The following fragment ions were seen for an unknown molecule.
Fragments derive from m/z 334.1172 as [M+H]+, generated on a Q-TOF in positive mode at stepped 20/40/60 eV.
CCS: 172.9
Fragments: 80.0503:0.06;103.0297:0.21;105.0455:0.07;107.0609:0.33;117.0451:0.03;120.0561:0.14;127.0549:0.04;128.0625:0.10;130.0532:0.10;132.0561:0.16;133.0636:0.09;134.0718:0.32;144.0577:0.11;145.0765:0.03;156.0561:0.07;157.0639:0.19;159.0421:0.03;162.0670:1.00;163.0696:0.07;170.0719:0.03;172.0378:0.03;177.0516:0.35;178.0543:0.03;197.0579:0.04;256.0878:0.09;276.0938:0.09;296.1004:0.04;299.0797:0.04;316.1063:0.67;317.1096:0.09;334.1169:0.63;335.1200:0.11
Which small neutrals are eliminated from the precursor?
H2O (water) to 316.1063
Deduce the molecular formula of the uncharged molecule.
C17H14F3N3O
Q: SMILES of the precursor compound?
N#Cc1cccnc1N1CC(O)CC1c1cccc(C(F)(F)F)c1
